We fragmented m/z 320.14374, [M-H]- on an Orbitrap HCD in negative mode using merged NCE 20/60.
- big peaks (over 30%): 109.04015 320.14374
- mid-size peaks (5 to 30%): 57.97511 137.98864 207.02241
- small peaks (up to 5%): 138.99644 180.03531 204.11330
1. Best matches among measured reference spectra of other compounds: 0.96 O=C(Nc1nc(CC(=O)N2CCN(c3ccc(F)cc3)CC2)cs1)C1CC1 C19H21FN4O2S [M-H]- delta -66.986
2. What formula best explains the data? C16H23N3O2S
3. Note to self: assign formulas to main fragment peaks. 207.02241 C9H7N2O2S-; 137.98864 C5H2N2OS-
4. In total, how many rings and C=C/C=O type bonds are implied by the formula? 7
5. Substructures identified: amide, piperidine, thiazole
6. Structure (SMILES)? CCC1CCCCN1C(=O)Cc1csc(NC(=O)C2CC2)n1
